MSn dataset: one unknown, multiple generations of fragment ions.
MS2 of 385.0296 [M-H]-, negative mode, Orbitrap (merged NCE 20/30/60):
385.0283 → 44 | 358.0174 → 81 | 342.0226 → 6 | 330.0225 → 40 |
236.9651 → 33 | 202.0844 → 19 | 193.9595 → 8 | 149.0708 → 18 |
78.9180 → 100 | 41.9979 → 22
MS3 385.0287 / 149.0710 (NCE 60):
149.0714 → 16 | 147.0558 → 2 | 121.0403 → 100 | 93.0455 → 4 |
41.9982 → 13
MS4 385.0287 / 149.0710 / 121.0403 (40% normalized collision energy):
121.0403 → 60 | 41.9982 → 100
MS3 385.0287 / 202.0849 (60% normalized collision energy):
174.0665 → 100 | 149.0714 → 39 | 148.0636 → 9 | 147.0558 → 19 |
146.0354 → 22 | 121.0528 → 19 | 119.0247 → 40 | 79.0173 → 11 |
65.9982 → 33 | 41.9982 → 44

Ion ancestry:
C17H14BrN4O2-, minus C7H4BrO gives C10H10N4O-
Give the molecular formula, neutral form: C17H15BrN4O2. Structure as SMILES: O=C(Cn1c2c(c(=O)n3ncnc13)CCCC2)c1ccc(Br)cc1.
